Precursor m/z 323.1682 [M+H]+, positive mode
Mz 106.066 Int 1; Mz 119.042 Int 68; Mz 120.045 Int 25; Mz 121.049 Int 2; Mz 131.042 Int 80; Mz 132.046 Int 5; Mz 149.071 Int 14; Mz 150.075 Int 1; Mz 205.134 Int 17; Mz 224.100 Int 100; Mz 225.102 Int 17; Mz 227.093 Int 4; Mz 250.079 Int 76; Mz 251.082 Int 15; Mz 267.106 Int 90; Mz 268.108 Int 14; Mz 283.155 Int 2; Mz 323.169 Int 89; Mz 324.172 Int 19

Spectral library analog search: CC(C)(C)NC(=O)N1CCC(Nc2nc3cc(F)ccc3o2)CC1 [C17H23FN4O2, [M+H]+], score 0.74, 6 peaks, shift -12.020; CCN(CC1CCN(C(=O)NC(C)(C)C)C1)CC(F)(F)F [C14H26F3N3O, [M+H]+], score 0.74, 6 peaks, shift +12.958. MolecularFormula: C16H20F2N4O. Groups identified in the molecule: amide; aniline nitrogen; benzene ring; imidazole. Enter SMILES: CC(C)(C)NC(=O)c1ccc(NCc2nccn2C(F)F)cc1. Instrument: Bruker timsTOF Pro 2. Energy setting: 20 eV. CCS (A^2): 183.3.
